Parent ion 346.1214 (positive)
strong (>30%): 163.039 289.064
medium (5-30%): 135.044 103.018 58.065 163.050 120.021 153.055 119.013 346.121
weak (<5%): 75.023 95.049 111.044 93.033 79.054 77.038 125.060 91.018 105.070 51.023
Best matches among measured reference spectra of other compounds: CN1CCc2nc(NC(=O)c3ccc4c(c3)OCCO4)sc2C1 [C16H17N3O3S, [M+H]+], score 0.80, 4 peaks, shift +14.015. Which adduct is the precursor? [M+H]+. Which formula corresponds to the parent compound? C17H19N3O3S. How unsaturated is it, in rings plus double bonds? 10. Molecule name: METHYL 4-({5-ETHYL-4H,5H,6H,7H-[1,3]THIAZOLO[5,4-C]PYRIDIN-2-YL}CARBAMOYL)BENZOATE. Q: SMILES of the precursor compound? CCN1CCc2nc(NC(=O)c3ccc(C(=O)OC)cc3)sc2C1. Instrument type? Orbitrap ID-X, MSn scans merged into one pseudo-MS2. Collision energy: stepped or merged NCE 15/20/40/60.
